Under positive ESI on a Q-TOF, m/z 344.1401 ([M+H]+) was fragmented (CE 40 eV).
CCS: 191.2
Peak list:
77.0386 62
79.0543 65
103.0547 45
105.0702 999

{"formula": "C21H17N3O2", "smiles": "Cc1ccc(Cn2cccc(NC(=O)c3cccc(C#N)c3)c2=O)cc1"}
